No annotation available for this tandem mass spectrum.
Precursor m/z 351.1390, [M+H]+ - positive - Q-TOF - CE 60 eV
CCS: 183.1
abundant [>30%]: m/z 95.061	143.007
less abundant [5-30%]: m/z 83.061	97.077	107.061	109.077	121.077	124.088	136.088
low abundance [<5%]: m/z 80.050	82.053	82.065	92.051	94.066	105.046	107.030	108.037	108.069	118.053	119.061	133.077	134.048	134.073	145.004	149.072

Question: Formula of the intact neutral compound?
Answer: C17H20ClFN4O
Question: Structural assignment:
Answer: CN(Cc1c(F)cccc1Cl)C(=O)C1CNCC1c1cnn(C)c1
Question: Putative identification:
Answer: (3R,4S)-N-[(2-chloro-6-fluorophenyl)methyl]-N-methyl-4-(1-methyl-1H-pyrazol-4-yl)pyrrolidine-3-carboxamide
